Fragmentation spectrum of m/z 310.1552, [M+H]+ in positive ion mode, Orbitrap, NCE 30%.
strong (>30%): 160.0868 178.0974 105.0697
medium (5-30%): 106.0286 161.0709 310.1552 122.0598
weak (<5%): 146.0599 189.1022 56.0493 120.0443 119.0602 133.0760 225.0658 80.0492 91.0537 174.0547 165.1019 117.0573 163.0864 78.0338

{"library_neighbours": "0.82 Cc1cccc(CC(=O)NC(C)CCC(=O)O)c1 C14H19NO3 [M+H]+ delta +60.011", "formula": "C18H19N3O2", "smiles": "n1cccc(C2(O)CC(C)=NN2C(=O)Cc2ccc(C)cc2)c1"}
